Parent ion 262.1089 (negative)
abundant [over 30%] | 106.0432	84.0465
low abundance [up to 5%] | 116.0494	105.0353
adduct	[M-H]-
formula	C14H17NO4
fragments	106.0432 C7H6O-, 105.0353 C7H5O-, 84.0465 C4H6NO-
smiles	COc1ccccc1CCNC(=O)C1(C(=O)O)CC1
instrument	Bruker timsTOF Pro 2
collision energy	60 eV
ccs	163.5
